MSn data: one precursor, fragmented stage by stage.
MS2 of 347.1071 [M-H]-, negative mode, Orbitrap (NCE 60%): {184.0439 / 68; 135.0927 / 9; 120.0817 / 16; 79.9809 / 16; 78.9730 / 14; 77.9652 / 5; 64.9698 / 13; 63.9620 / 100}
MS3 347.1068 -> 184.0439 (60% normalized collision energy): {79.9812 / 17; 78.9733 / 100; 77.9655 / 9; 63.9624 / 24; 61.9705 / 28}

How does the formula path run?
C17H19N2O4S- -(C9H9NO2)-> C8H10NO2S-
1. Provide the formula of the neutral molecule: C17H20N2O4S
2. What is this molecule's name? 3-{[(3-ethylpyridin-2-yl)methyl]sulfamoyl}-4,5-dimethylbenzoic acid
3. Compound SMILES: CCc1cccnc1CNS(=O)(=O)c1cc(C(=O)O)cc(C)c1C
